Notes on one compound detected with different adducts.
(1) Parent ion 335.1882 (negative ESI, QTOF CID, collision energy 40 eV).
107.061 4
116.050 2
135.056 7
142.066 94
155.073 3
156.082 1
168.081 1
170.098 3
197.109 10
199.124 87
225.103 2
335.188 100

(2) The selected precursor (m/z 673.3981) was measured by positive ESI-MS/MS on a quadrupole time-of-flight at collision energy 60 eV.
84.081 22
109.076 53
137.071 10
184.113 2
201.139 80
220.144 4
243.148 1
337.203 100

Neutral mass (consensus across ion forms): 336.1955 from 335.1882 as [M-H]-, 336.1954 from 673.3981 as [2M+H]+
1. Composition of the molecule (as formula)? C20H24N4O
2. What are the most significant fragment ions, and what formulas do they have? from the [2M+H]+ precursor, 337.203 C20H25N4O+, 201.139 C13H17N2+, 137.071 C7H9N2O+, 109.076 C6H9N2+, 84.081 C5H10N+
3. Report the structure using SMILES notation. Cc1n[nH]c(C)c1CC(=O)N1CCC(c2c[nH]c3ccccc23)CC1
